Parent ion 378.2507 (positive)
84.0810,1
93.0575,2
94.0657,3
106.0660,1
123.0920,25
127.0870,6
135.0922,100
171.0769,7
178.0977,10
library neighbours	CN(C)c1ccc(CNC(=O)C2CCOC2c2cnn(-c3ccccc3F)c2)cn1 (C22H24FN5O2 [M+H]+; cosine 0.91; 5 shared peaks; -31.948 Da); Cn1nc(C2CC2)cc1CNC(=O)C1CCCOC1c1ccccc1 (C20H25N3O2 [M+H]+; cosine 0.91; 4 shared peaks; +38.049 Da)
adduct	[M+H]+
candidate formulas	C19H31N5O3 (+1.9 ppm), C18H36ClN3O3 (-2.9 ppm), C17H28FN9 (-4.6 ppm), C24H31N3O (-8.7 ppm); 20 CHNOPSFCl formulas within 10 ppm
formula	C19H31N5O3
fragments	178.0977 C9H12N3O+, 171.0769 C7H11N2O3+, 135.0922 C8H11N2+, 127.0870 C6H11N2O+, 123.0920 C7H11N2+
rdbe	7
smiles	CN(C)c1ccc(CNC(=O)N2CCCC(NC(=O)OC(C)(C)C)C2)cn1
instrument	Bruker timsTOF Pro 2
collision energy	40 eV
ccs	188.3
